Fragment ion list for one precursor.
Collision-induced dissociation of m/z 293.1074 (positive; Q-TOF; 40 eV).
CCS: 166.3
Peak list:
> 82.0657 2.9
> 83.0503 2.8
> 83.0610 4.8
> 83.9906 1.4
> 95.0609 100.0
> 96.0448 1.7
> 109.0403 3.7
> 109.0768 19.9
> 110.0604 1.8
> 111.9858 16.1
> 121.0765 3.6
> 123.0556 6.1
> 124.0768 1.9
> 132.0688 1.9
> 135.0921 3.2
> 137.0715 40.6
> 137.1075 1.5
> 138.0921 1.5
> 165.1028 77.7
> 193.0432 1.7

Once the [M+H]+ adduct is accounted for, M = 293.1074 - 1.0073 = 292.1001 Da.
formula_candidates=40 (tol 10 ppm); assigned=C13H16N4O2S; error=+2.5 ppm; rdbe=8
Proposed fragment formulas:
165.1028 C9H13N2O+, loss of C4H4N2OS
137.0715 C7H9N2O+, loss of C6H8N2OS
111.9858 C4H2NOS+, loss of C9H15N3O
109.0768 C6H9N2+, loss of C7H8N2O2S
95.0609 C5H7N2+, loss of C8H10N2O2S
Identified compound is N-[(2R,3S)-2-(1-methyl-1H-pyrazol-4-yl)oxan-3-yl]-1,3-thiazole-4-carboxamide; C13H16N4O2S; Cn1cc(C2OCCCC2NC(=O)c2cscn2)cn1
